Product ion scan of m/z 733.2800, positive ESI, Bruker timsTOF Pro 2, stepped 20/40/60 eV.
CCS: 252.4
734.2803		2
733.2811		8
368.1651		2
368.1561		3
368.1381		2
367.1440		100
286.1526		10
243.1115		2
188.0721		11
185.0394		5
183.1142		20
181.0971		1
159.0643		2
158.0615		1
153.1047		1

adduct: [2M+H]+
formula: C16H22N4O4S
smiles: c1(N2CC(C(=O)N3CCNCC3C)CC2=O)cccc(S(N)(=O)=O)c1
